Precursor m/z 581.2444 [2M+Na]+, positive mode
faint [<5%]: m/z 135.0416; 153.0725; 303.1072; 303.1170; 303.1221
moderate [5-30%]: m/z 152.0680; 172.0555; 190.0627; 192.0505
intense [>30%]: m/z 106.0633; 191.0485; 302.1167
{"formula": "C15H18FNO3", "fragments": "302.1167 C15H18FNNaO3+; 172.0555 C11H7FN+; 152.0680 C6H11NNaO2+; 106.0633 C5H9NNa+", "smiles": "c1(CCC(=O)NC2(C(=O)O)CCCC2)ccccc1F", "instrument": "Bruker timsTOF Pro 2", "collision_energy": "60 eV", "ccs": "226.8"}
